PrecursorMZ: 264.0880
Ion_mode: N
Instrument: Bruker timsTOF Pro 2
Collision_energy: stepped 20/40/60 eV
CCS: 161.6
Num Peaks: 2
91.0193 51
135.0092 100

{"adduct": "[M-H]-", "formula": "C13H15NO5", "smiles": "CN(C(=O)COC(=O)c1ccc(O)cc1O)C1CC1", "name": "[cyclopropyl(methyl)carbamoyl]methyl 2,4-dihydroxybenzoate"}
